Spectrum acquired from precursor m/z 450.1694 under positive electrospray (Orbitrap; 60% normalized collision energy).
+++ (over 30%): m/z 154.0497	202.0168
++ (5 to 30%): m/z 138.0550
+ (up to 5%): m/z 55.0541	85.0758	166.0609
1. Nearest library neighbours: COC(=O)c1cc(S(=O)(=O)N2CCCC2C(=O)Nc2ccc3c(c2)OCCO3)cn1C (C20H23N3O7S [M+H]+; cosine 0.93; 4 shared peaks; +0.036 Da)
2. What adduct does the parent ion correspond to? [M+H]+
3. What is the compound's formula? C21H27N3O6S
4. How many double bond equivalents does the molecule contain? 10
5. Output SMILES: CCOc1ccc(N(C)C(=O)C2CCCN2S(=O)(=O)c2cc(C(=O)OC)n(C)c2)cc1
6. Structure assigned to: METHYL 4-({2-[(4-ETHOXYPHENYL)(METHYL)CARBAMOYL]PYRROLIDIN-1-YL}SULFONYL)-1-METHYL-1H-PYRROLE-2-CARBOXYLATE
